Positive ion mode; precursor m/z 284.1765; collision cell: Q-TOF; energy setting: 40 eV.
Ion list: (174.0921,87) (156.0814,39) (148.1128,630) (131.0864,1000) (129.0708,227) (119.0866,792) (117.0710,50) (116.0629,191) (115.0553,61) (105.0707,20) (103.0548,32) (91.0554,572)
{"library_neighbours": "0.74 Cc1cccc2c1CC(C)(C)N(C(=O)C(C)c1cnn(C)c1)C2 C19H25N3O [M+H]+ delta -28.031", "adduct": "[M+H]+", "formula": "C17H21N3O", "fragments": "148.1128 C10H14N+, 131.0864 C10H11+, 119.0866 C9H11+", "smiles": "N#CCC1(CNC(=O)N2CCc3ccccc3CC2)CC1"}
